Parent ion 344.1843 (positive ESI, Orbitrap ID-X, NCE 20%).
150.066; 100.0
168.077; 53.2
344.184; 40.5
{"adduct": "[M+H]+", "formula": "C16H21N7O2", "smiles": "Cc1cc(N2CCC(NC(=O)c3cnc(N(C)C)cn3)C2=O)n(C)n1"}
